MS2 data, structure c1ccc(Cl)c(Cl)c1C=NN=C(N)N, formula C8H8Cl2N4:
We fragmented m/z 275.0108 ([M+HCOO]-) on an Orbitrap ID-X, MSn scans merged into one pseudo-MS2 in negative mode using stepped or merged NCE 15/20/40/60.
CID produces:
m/z 41.0143 <5> [CHN2-]  44.9978 <100>  115.0301 <2>  151.0067 <6>  158.9773 <4>  186.9831 <6>  229.0047 <48> [C8H7Cl2N4-].
